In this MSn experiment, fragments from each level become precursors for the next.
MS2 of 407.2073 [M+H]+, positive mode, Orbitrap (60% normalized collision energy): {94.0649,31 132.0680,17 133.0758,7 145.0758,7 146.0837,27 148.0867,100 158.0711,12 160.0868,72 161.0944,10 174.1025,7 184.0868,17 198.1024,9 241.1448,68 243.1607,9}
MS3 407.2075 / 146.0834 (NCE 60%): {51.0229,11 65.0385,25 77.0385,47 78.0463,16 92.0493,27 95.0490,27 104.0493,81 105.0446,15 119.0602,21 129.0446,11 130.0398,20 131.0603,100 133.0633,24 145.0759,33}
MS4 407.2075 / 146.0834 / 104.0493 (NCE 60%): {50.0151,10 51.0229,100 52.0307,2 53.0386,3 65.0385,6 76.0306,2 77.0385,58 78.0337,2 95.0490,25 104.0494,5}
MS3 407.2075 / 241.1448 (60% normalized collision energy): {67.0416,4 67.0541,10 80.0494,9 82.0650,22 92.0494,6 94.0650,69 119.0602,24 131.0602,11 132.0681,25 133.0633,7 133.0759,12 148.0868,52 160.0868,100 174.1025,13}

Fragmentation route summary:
C23H27N4O3+, minus C9H10O3 gives C14H17N4+
Neutral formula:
C23H26N4O3
Translate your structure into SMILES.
O(C)c1ccccc1OCC(=O)N1CC2CN(c3nc4ccccc4n3C)CC2C1
